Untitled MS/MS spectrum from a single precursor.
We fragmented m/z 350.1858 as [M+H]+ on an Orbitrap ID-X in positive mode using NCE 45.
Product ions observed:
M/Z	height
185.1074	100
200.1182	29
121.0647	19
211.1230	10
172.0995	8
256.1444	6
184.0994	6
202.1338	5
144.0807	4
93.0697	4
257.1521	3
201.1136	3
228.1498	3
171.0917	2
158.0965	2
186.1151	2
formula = C21H23N3O2
smiles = CC(Oc1ccccc1)C(=O)NCCc1ccc(-c2cnn(C)c2)cc1
